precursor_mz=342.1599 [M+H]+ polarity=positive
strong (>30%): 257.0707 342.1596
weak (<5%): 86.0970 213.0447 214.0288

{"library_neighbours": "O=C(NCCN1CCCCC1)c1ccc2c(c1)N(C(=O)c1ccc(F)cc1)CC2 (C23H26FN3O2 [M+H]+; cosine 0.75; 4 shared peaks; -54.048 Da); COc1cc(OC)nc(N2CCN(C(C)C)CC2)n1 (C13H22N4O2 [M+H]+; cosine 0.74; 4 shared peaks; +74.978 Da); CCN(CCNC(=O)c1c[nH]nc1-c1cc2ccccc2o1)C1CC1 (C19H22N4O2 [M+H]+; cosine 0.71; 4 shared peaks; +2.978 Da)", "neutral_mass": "341.1522", "candidate_formulas": "C14H29ClNO4P (+1.0 ppm), C14H23N5O3S (+1.4 ppm), C19H20FN3O2 (-3.9 ppm), C21H24ClNO (-5.9 ppm), C16H21F2N3O3 (-7.3 ppm); 44 CHNOPSFCl formulas within 10 ppm", "formula": "C14H23N5O3S", "fragments": "257.0707 C9H13N4O3S+", "smiles": "CN1CCN(C(=O)c2cc3n(n2)CCN(C)S3(=O)=O)C(C)(C)C1", "instrument": "Bruker timsTOF Pro 2", "collision_energy": "20 eV", "ccs": "186.7"}
